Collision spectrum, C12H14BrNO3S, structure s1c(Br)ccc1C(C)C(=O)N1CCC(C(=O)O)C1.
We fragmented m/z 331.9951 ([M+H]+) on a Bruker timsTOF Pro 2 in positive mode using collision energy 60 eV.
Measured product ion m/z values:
188.938:37[C6H6BrS+] 142.085:2[C7H12NO2+] 110.019:100[C6H6S+] 109.011:8[C6H5S+] 98.060:3[C5H8NO+] 84.003:5[C4H4S+] 77.040:2
CCS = 164.3
